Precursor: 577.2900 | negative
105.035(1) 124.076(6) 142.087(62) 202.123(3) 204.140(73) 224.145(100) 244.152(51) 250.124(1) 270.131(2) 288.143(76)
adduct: [2M-H]-
neutral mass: 289.1489
formula: C14H21F2NO3
smiles: CC1CCCN(C(=O)C2CCC(F)(F)CC2)C1C(=O)O
instrument: Bruker timsTOF Pro 2
collision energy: 60 eV
ccs: 229.8
